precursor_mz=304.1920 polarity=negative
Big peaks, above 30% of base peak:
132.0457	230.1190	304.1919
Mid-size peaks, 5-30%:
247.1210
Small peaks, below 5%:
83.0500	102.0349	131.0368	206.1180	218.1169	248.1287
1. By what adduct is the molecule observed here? [M-H]-
2. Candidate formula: C18H27NO3
3. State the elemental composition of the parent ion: C18H26NO3-
4. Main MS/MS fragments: 248.1287 C14H18NO3-; 247.1210 C14H17NO3-; 230.1190 C14H16NO2-; 132.0457 C8H6NO-
5. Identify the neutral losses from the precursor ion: C4H8 (butene) to 248.1287
6. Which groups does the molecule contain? amide, alcohol, benzene ring
7. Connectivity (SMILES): CC(C)(C)OCc1ccccc1C(=O)NCC1CCCC1O
8. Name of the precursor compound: 2-[(tert-butoxy)methyl]-N-{[(1R,2S)-2-hydroxycyclopentyl]methyl}benzamide
9. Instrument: Bruker timsTOF Pro 2
10. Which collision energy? stepped 20/40/60 eV
11. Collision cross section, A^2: 180.3
